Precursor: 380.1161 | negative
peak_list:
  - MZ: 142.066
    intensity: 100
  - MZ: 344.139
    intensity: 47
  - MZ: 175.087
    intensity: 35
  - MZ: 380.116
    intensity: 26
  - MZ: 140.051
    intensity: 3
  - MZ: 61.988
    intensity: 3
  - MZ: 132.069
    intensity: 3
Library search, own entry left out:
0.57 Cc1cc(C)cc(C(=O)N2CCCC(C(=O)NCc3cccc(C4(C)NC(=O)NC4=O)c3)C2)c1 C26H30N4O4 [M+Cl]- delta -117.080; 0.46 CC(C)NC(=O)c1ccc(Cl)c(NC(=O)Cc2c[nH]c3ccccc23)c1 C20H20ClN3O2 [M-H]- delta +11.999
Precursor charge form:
[M+Cl]-
Elemental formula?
C21H19N3O2
Enter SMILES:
CC(=O)N1CCc2cc(NC(=O)Nc3cccc4ccccc34)ccc21
MS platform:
Orbitrap ID-X, MSn scans merged into one pseudo-MS2
Collision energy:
NCE 15/20/40/60 merged
